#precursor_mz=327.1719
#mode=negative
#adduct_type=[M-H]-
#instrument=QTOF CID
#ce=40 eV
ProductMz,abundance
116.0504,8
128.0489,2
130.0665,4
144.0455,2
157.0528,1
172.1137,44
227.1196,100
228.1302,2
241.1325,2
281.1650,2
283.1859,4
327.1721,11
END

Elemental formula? C19H24N2O3
Enter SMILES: CC(C)Cn1cc(C(=O)N2CCC(C(=O)O)CC2)c2ccccc21
What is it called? 1-[1-(2-methylpropyl)-1H-indole-3-carbonyl]piperidine-4-carboxylic acid
